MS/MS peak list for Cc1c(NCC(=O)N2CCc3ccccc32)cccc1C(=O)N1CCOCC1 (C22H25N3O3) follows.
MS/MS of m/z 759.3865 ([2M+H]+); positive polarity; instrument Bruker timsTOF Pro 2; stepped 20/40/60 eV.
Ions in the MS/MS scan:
# strong [30-100%]
233.129 [C13H17N2O2+]; 380.199 [C22H26N3O3+]
# weak [0-5%]
120.082 [C8H10N+]; 293.130 [C18H17N2O2+]
CCS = 277.0
